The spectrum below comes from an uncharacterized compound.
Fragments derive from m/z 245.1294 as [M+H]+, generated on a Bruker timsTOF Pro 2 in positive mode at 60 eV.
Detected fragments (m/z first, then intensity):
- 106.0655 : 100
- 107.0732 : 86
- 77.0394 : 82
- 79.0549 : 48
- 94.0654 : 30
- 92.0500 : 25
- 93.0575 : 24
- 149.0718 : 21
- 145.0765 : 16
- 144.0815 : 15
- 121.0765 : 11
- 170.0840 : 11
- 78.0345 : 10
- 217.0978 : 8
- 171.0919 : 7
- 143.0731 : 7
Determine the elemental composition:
C14H16N2O2
How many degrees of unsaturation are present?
8
Q: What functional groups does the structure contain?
imide; pyridine
Which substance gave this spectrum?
6-[(5-methylpyridin-3-yl)methyl]-6-azaspiro[3.4]octane-5,7-dione
What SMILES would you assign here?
Cc1cncc(CN2C(=O)CC3(CCC3)C2=O)c1
